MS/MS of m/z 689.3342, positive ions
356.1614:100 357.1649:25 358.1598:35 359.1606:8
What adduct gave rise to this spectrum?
[2M+Na]+
Anyone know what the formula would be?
C17H24ClN5
Main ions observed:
356.1614 C17H24ClN5Na+
Instrument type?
Bruker timsTOF Pro 2
CE:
stepped 20/40/60 eV
CCS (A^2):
262.4
